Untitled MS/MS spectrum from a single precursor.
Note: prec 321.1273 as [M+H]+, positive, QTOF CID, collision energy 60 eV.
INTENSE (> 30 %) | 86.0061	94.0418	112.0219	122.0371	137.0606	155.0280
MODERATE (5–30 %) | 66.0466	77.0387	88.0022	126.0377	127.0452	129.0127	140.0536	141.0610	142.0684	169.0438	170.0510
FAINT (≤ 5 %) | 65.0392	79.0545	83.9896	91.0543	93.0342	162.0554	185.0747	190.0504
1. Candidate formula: C16H20N2O3S
2. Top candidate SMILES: c1c(CNC(=O)c2cnc(C(C)(C)C)s2)ccc(O)c1OC
